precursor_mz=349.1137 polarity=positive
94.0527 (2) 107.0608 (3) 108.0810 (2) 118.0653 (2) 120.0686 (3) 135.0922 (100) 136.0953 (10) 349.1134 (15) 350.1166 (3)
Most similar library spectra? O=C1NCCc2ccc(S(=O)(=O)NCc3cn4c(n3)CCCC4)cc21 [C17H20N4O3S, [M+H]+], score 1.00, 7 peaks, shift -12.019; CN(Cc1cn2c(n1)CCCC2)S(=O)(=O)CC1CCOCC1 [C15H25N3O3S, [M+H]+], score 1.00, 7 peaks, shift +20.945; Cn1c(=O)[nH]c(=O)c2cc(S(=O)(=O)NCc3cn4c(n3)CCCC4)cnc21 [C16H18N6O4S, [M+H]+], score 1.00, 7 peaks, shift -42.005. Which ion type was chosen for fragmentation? [M+H]+. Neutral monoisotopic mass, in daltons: 348.1056. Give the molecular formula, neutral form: C16H17FN4O2S. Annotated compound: 4-cyano-2-fluoro-N-({5H,6H,7H,8H-imidazo[1,2-a]pyridin-2-yl}methyl)-N-methylbenzene-1-sulfonamide. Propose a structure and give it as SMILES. CN(Cc1cn2c(n1)CCCC2)S(=O)(=O)c1ccc(C#N)cc1F. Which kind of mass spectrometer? Bruker timsTOF Pro 2. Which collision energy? 20/40/60 eV combined. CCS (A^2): 182.9.
